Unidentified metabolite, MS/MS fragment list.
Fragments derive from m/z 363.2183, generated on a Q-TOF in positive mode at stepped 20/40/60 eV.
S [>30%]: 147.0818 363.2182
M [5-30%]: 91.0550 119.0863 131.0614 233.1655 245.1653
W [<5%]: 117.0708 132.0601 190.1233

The [M+H]+ assignment implies a neutral mass of 363.2183 - 1.0073 = 362.2110 Da.
Of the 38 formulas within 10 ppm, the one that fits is C22H26N4O (+1.0 ppm, RDBE 12).
Explaining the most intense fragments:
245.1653 C15H21N2O+, loss of C7H6N2
233.1655 C14H21N2O+, loss of C8H6N2
147.0818 C10H11O+, loss of C12H16N4
131.0614 C8H7N2+, loss of C14H20N2O
91.0550 C7H7+, loss of C15H20N4O; benzyl/tropylium
Verdict: CC(C)c1ccc(C(=O)N2CCN(Cc3nc4ccccc4[nH]3)CC2)cc1 (formula C22H26N4O).
